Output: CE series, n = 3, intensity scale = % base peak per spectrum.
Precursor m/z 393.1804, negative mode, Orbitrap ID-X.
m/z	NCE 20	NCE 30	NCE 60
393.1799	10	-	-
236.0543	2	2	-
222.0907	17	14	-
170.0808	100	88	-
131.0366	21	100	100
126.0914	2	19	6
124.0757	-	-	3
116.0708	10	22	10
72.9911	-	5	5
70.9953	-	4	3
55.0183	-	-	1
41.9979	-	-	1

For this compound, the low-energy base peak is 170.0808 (C8H12NO3-) and the high-energy base peak is 131.0366 (C8H5NO-).
{"adduct": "[M-H]-", "fragments": "222.0907 C15H12NO-; 170.0808 C8H12NO3-; 131.0366 C8H5NO-; 126.0914 C7H12NO-; 116.0708 C5H10NO2-", "formula": "C23H26N2O4", "class": "Carboxylic acids and derivatives / Amino acids, peptides, and analogues", "smiles": "c1cc2c(ccn2CCC(=O)NC(C(=O)O)C(C)C)cc1OCc1ccccc1"}
